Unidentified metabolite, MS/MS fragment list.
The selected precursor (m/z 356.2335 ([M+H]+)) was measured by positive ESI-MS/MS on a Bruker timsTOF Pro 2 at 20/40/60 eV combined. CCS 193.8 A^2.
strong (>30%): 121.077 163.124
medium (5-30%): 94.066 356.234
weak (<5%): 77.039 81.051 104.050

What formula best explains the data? C21H29N3O2. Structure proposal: CC(C)Oc1cccc(CC(=O)NC2CCCc3cn(C(C)C)nc32)c1.
